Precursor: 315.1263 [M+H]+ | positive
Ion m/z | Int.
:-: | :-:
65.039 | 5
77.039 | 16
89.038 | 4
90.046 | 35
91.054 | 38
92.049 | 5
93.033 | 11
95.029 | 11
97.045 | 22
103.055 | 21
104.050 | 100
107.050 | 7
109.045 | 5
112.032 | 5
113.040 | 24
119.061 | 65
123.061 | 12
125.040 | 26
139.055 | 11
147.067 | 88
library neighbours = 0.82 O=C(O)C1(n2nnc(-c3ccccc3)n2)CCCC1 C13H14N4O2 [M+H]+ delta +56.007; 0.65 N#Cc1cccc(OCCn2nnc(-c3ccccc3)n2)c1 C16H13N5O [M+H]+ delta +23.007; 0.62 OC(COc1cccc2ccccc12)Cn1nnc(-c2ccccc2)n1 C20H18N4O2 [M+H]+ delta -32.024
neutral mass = 314.1179
formula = C16H15FN4O2
fragments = 147.067 C7H7N4+; 125.040 C7H6FO+; 91.054 C7H7+
groups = alcohol; benzene ring; aryl fluoride
smiles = OC(COc1ccccc1F)Cn1nnc(-c2ccccc2)n1
instrument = Bruker timsTOF Pro 2
collision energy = 40 eV
ccs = 169.6
